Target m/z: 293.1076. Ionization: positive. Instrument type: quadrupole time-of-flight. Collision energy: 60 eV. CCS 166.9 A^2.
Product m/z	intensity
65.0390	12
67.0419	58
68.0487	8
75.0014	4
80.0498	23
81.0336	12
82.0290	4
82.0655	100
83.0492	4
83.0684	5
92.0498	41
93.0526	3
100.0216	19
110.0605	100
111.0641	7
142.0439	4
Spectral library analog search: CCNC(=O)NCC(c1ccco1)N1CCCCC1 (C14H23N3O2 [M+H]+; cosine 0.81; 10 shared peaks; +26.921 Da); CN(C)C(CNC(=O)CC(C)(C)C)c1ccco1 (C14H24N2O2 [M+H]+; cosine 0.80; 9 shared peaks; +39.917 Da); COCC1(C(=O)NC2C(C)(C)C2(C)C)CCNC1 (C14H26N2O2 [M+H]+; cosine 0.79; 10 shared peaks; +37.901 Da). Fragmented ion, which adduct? [M+H]+. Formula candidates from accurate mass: C13H22ClO3P (+2.8 ppm), C18H13FN2O (-3.0 ppm), C13H16N4O2S (+3.2 ppm), C7H18F2N4O4S (-4.7 ppm); 40 CHNOPSFCl formulas within 10 ppm. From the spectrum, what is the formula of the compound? C13H16N4O2S. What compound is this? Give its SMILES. CC(=O)N1CC2CC2(C(=O)Nc2nc(C3CC3)ns2)C1.
